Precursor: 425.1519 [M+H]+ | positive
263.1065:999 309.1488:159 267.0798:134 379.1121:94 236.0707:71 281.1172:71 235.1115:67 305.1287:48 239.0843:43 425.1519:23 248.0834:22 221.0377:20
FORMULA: C23H24N2O4S
GROUPS: ester; lactam; methoxy; thioether; benzene ring
SMILES: CCCC1=C(C(=O)OCC)C(c2c(OC)ccc3ccccc23)N2C(=O)CSC2=N1
NAME: ETHYL 5-(2-METHOXYNAPHTHALEN-1-YL)-3-OXO-7-PROPYL-2H,3H,5H-[1,3]THIAZOLO[3,2-A]PYRIMIDINE-6-CARBOXYLATE
INSTRUMENT: Orbitrap ID-X
COLLISION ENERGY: 30% (normalized)
